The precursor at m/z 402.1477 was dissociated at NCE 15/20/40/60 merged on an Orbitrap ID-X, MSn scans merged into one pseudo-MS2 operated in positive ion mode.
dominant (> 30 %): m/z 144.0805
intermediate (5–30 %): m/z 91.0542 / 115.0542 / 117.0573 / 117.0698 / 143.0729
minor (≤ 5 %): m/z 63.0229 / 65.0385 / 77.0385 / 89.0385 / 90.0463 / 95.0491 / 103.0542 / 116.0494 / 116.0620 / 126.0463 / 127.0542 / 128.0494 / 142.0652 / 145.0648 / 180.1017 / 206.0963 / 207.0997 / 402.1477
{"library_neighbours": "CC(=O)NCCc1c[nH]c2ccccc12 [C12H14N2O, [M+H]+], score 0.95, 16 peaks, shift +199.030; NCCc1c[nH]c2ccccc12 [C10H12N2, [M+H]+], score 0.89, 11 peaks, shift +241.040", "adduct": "[M+H]+", "formula": "C20H23N3O4S", "fragments": "144.0805 C10H10N+; 143.0729 C10H9N+; 115.0542 C9H7+", "groups": "amide, sulfonamide, benzene ring, indole", "smiles": "CCOc1ccc(NC(C)=O)cc1S(=O)(=O)NCCc1c[nH]c2ccccc12"}
